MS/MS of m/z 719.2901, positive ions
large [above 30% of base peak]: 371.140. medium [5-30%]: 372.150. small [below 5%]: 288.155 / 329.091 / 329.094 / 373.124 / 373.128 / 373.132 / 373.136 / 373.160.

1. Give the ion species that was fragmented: [2M+Na]+
2. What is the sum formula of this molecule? C18H24N2O3S
3. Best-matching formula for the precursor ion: C36H48N4NaO6S2+
4. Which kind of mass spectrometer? Bruker timsTOF Pro 2
5. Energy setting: 60 eV
6. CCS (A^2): 262.4
